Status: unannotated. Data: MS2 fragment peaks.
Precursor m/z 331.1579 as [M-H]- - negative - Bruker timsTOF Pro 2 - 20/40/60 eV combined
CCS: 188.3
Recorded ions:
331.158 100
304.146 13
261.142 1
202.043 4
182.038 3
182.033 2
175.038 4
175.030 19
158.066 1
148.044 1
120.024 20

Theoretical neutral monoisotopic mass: 332.1649. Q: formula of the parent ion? C17H20FN4O2-. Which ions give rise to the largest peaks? 304.146 C16H19FN3O2-, 202.043 C10H5FN3O-. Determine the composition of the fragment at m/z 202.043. C10H5FN3O-. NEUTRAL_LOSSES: CHN (hydrogen cyanide) to 304.146. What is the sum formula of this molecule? C17H21FN4O2. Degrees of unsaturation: 9. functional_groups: urea, benzene ring, pyrrolidine, pyrazole, aryl fluoride. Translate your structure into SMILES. CCOCC1CCN(C(=O)Nc2cnn(-c3ccccc3F)c2)C1.
